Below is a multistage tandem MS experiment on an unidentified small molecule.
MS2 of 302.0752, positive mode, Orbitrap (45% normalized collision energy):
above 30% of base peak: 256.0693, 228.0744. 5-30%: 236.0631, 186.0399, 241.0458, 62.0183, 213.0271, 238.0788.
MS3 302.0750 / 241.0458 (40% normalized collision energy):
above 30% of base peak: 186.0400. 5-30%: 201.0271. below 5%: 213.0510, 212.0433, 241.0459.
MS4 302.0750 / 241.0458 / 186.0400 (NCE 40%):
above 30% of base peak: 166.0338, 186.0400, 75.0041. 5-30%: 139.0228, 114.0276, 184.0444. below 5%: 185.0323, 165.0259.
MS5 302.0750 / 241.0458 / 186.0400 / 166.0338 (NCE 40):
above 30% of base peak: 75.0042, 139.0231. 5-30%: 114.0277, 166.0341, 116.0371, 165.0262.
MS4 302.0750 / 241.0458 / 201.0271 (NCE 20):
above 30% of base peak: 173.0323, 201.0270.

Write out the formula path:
C12H11F3N3O3+, minus C2H5O2 gives C10H6F3N3O+, minus C2HNO gives C8H5F3N2+, minus FH gives C8H4F2N2+
C12H11F3N3O3+, minus C2H5O2 gives C10H6F3N3O+, minus C2H2N gives C8H4F3N2O+
ADDUCT: [M+H]+
FORMULA: C12H10F3N3O3
SMILES: CC(NC(=O)c1ccn2cc(C(F)(F)F)nc2c1)C(=O)O
